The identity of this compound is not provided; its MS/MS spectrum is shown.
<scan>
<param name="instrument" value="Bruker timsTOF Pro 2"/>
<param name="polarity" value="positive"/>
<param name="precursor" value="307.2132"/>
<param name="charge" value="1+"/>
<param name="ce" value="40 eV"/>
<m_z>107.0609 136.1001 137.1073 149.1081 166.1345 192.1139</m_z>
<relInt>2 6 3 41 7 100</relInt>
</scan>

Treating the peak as [M+H]+ leaves a neutral of 307.2132 - 1.0073 = 306.2059 Da.
Within 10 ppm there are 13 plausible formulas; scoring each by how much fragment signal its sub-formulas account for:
C9H26N10S -1.1 ppm, 8%
C16H26N4O2 +1.1 ppm, 98%
C9H23FN10O +6.2 ppm, 71%
C12H22N10 +9.9 ppm, 35%
The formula C16H26N4O2 best accounts for the observed fragments, at +1.1 ppm and RDBE 6.
Fragments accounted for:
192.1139 C10H14N3O+, loss of C6H13NO
166.1345 C9H16N3+, loss of C7H11NO2
149.1081 C9H13N2+, loss of C7H14N2O2
137.1073 C8H13N2+, loss of C8H14N2O2
136.1001 C8H12N2+, loss of C8H15N2O2
Putative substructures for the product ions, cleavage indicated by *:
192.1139 *C(=O)NCCc1cn2c(n1)CCCC2
166.1345 *NCCc1cn2c(n1)CCCC2
149.1081 *CCc1cn2c(n1)CCCC2
137.1073 *Cc1cn2c(n1)CCCC2
Conclusion: 1-(2-{5H,6H,7H,8H-imidazo[1,2-a]pyridin-2-yl}ethyl)-3-[(1-methoxycyclobutyl)methyl]urea, C16H26N4O2, COC1(CNC(=O)NCCc2cn3c(n2)CCCC3)CCC1.
